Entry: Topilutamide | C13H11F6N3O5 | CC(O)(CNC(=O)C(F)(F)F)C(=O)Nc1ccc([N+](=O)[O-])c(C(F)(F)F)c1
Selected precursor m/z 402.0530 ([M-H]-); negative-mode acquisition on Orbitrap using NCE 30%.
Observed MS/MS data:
98.0243:0.06;112.9852:0.03;126.0191:0.03;168.0273:0.26;196.0219:0.23;205.0222:1.00;206.0063:0.08;233.0169:0.03;332.0489:0.04;402.0516:0.25
